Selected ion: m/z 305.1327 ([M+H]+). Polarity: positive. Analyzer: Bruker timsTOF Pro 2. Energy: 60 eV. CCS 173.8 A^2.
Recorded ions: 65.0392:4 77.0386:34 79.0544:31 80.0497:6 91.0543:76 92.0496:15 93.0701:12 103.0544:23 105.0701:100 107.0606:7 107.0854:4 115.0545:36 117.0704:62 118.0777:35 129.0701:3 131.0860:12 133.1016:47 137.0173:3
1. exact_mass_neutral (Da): 304.1245
2. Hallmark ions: 77.0386 = phenyl
3. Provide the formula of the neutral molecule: C16H20N2O2S
4. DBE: 8
5. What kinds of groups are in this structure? sulfonamide, benzene ring, pyridine
6. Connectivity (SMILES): Cc1cc(S(=O)(=O)NCc2ccccn2)c(C)c(C)c1C
7. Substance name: 2,3,4,5-tetramethyl-N-[(pyridin-2-yl)methyl]benzene-1-sulfonamide
